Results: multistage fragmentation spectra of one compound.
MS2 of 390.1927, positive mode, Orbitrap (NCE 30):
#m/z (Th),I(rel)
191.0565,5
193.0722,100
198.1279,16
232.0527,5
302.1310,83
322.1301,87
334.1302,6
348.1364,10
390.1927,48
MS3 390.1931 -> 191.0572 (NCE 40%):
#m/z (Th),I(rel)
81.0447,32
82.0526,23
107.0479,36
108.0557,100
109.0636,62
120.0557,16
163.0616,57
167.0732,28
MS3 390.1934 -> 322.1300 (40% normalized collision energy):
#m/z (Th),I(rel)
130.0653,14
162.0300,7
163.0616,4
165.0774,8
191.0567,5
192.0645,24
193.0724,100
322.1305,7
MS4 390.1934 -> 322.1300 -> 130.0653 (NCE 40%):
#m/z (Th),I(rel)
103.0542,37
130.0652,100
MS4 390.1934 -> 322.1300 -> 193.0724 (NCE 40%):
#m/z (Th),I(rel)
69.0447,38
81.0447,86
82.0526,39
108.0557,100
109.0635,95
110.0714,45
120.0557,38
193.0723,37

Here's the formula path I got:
C22H24N5O2+ -(C14H17N)-> C8H7N4O2+
C22H24N5O2+ -(C5H8)-> C17H16N5O2+ -(C8H8N4O2)-> C9H8N+
C22H24N5O2+ -(C5H8)-> C17H16N5O2+ -(C9H7N)-> C8H9N4O2+
- What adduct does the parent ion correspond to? [M+H]+
- Which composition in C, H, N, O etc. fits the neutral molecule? C22H23N5O2
- State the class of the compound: Pyrroloindoles
- Identify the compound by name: Roquefortine C
- Inferred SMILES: C=CC(C)(C)C12CC3C(=O)NC(=Cc4cnc[nH]4)C(=O)N3C1Nc1ccccc12
